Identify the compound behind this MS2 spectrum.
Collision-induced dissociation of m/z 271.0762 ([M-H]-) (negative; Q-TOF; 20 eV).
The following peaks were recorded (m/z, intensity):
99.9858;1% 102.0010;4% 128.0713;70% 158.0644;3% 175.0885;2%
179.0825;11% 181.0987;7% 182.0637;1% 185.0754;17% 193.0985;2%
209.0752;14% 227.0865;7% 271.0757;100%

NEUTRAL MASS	272.0831
FORMULA	C11H16N2O4S
RDBE	5
GROUPS	carboxylic acid; amide; lactam; thioether; pyrrolidine
SMILES	OC(=O)C1(C)CCCN1C(=O)CN1CSCC1=O
